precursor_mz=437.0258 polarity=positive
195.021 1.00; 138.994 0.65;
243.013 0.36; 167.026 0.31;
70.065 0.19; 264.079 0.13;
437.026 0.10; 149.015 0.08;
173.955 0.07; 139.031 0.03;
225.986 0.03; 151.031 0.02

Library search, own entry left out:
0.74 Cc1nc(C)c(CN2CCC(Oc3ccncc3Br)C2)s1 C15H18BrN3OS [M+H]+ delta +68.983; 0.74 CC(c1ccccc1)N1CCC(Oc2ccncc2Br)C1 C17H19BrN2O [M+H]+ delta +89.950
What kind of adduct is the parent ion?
[M+H]+
Best-fit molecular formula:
C19H18BrClN2O3
Product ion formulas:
243.013 C9H12BrN2O+, 195.021 C10H8ClO2+, 167.026 C9H8ClO+, 138.994 C7H4ClO+, 70.065 C4H8N+
Q: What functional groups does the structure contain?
amide, ketone, benzene ring, pyridine, pyrrolidine, aryl chloride, aryl bromide
What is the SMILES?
O=C(CCC(=O)N1CCC(Oc2ccc(Br)cn2)C1)c1ccc(Cl)cc1
Which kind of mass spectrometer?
Orbitrap ID-X
Energy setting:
merged NCE 20/30/60
